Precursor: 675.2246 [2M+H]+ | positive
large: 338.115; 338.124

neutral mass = 337.1096
formula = C15H19N3O4S
instrument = Bruker timsTOF Pro 2
collision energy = 20 eV
ccs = 241.7
